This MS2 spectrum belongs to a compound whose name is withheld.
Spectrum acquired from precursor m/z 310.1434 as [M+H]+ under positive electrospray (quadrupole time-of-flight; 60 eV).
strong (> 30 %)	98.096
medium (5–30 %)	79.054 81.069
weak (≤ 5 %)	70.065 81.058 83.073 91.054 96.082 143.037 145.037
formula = C14H20ClN5O
smiles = Cc1nn(Cc2nc(C3CCCCCN3)no2)c(C)c1Cl
